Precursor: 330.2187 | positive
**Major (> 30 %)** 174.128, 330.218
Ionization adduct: [M+H]+. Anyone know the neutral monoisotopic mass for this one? 329.2103. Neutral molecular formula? C19H27N3O2. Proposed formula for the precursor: C19H28N3O2+. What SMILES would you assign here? C1CCN(C(C)C(=O)N2CCCC(C(N)=O)C2)Cc2ccccc21. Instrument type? Bruker timsTOF Pro 2. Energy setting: 20 eV.
